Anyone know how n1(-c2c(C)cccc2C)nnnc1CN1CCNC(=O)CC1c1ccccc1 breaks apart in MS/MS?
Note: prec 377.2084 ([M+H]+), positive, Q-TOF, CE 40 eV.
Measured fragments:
small peaks [up to 5%]:
203.118 [C12H15N2O+] / 161.108 [C10H13N2+] / 159.092 [C10H11N2+] / 147.092 [C9H11N2+]
mid-size peaks [5 to 30%]:
103.055 [C8H7+] / 99.056 [C4H7N2O+]
big peaks [over 30%]:
174.092 [C11H12NO+] / 131.050 [C9H7O+]
Collision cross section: 186.3
